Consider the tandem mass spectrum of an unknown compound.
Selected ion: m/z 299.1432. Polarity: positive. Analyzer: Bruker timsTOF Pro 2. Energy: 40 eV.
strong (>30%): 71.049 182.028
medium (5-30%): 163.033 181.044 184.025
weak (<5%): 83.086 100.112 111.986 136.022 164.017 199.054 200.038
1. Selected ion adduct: [M+H]+
2. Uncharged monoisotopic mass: 298.1351
3. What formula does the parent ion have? C14H23N2O3S+
4. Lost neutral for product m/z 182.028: C6H15NO
5. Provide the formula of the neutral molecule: C14H22N2O3S
6. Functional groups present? amide, alcohol, thiazole
7. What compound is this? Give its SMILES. CC(C)CC(CO)NC(=O)c1csc(C2CCCO2)n1
